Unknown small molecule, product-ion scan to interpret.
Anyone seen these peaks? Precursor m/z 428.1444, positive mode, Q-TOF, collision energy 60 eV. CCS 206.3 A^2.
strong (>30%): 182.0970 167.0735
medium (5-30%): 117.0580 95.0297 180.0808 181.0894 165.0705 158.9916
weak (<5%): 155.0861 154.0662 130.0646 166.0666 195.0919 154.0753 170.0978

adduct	[M+H]+
formula	C22H22FN3O3S
smiles	CN(CC(=O)N1CC=C(c2c[nH]c3ccccc23)CC1)S(=O)(=O)c1ccc(F)cc1
